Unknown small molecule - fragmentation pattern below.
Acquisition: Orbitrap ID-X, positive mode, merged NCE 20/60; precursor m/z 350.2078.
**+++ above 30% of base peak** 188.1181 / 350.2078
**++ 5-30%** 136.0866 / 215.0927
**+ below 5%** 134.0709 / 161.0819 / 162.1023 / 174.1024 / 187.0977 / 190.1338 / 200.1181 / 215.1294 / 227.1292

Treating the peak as [M+H]+ leaves a neutral of 350.2078 - 1.0073 = 349.2005 Da.
Even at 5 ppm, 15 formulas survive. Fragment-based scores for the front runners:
C18H27N3O4 +1.1 ppm, 84%
C19H23N7 -2.8 ppm, 92%
C13H27F4N3O3 +4.8 ppm, 19%
C19H28FN3S +4.9 ppm, 79%
C19H23N7 explains m/z 187.0977 as C10H11N4+, a fragment for which C18H27N3O4 has no subformula.
Selected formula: C19H23N7 (error -2.8 ppm, RDBE 12).
Diagnostic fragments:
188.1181 C11H14N3+, loss of C8H10N4
187.0977 C10H11N4+, loss of C9H13N3
162.1023 C9H12N3+, loss of C10H12N4
136.0866 C7H10N3+, loss of C12H14N4
Verdict: c1(C2CC2)ccc2nnc(C3CCN(c4ncc(CC)cn4)CC3)n2n1 (formula C19H23N7).
